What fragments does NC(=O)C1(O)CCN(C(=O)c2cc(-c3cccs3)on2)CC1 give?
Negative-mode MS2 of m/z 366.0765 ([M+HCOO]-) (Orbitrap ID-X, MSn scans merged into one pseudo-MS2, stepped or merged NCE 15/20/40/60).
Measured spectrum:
44.998   37; 65.998   69 (C3NO-); 82.996   11 (C4H3S-); 150.002   100 (C7H4NOS-); 320.071   73 (C14H14N3O4S-)
